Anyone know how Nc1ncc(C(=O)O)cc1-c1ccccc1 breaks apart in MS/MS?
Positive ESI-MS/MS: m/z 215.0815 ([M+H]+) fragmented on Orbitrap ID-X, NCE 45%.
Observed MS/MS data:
mass/charge,abundance
105.0334,5
115.0542,25
142.0651,31
145.0648,15
146.0600,5
152.0494,8
154.0651,79
155.0603,8
169.0761,38
170.0601,21
171.0919,11
172.0757,5
180.0443,8
187.0866,27
198.0550,64
215.0816,100
